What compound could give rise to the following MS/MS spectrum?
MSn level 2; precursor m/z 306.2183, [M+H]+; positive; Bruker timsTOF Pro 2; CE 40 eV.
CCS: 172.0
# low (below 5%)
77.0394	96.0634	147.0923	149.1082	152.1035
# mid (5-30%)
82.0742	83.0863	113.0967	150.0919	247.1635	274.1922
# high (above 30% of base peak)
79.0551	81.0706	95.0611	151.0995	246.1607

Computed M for [M+H]+: 306.2183 - 1.0073 = 305.2110
Filtering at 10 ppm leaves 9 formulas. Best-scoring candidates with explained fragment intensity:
C17H27N3O2 +2.3 ppm, 60%
C12H28ClN7 +5.1 ppm, 32%
C10H24FN9O +7.3 ppm, 48%
C17H27N3O2 is favoured by the fragmentation data (+2.3 ppm; RDBE 6).
Main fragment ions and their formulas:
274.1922 C16H24N3O+, loss of methanol (CH4O)
246.1607 C14H20N3O+, loss of C3H8O
151.0995 C9H13NO+, loss of C8H15N2O
150.0919 C9H12NO+, loss of C8H16N2O
113.0967 C7H13O+, loss of C10H15N3O
95.0611 C5H7N2+, loss of C12H21NO2
83.0863 C6H11+, loss of C11H17N3O2
81.0706 C6H9+, loss of C11H19N3O2
79.0551 C6H7+, loss of C11H21N3O2
Possible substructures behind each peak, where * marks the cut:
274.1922 *CCC1(C(=O)N2CCC(Cc3cnn(C)c3)C2)CCC1
246.1607 *C1(C(=O)N2CCC(Cc3cnn(C)c3)C2)CCC1
151.0995 *C1CCN(C(=O)C2(*)CCC2)C1
150.0919 *C1CCN(C(=O)C2(*)CCC2)C1
Compound: 4-({1-[1-(2-methoxyethyl)cyclobutanecarbonyl]pyrrolidin-3-yl}methyl)-1-methyl-1H-pyrazole. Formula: C17H27N3O2. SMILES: COCCC1(C(=O)N2CCC(Cc3cnn(C)c3)C2)CCC1.
